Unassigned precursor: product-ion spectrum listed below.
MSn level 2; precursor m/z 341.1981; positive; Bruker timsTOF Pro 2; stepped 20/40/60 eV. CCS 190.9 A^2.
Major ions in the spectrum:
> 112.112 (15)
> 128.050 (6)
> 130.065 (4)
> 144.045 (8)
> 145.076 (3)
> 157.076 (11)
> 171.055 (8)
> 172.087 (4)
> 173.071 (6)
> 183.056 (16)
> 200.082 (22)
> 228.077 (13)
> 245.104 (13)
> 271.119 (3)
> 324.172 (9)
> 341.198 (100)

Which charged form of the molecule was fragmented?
[M+H]+
Peak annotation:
200.082 C11H10N3O+, 183.056 C11H7N2O+, 112.112 C7H14N+
Chemical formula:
C19H24N4O2
Determine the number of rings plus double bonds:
10
Predicted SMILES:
CC1CCCC(C)N1C(=O)Cn1cc(C(N)=O)c(-c2ccccc2)n1
